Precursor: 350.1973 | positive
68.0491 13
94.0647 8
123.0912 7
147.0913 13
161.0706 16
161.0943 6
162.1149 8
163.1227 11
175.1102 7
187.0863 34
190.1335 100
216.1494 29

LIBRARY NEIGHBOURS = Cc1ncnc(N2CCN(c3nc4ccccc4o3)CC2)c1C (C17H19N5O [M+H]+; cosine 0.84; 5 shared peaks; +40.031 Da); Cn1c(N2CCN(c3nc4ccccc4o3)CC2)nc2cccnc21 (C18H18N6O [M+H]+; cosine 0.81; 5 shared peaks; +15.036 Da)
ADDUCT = [M+H]+
NEUTRAL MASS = 349.1903
FORMULA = C20H23N5O
FRAGMENTS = 216.1494 C13H18N3+, 190.1335 C11H16N3+, 187.0863 C11H11N2O+, 163.1227 C10H15N2+, 162.1149 C10H14N2+, 161.0706 C9H9N2O+, 147.0913 C9H11N2+, 68.0491 C4H6N+
SMILES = CCc1cc(N2CCN(c3nc4ccccc4o3)CC2)nc(C2CC2)n1
INSTRUMENT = Orbitrap ID-X
COLLISION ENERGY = 60% (normalized)
